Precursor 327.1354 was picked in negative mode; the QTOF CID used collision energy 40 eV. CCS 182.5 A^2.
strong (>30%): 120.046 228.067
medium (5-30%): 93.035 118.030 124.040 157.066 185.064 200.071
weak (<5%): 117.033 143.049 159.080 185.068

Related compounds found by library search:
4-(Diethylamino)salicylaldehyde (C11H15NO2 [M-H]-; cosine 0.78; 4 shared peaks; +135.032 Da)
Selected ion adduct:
[M-H]-
Molecular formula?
C18H20N2O4
Which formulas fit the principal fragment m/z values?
228.067 C13H10NO3-; 200.071 C12H10NO2-; 120.046 C7H6NO-; 118.030 C7H4NO-; 93.035 C6H5O-
Putative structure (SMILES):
CC1(C)CC(NC(=O)c2ccoc2CC(N)=O)c2ccccc2O1
